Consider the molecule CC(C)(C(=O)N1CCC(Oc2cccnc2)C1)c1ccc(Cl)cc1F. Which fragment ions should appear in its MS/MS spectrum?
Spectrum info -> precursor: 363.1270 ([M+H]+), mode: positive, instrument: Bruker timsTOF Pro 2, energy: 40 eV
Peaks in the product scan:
171.0378[1.00] C9H9ClF+
96.0449[0.96] C5H6NO+
143.0064[0.46]
268.0902[0.17] C14H16ClFNO+
110.0970[0.11] C7H12N+
CCS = 182.4
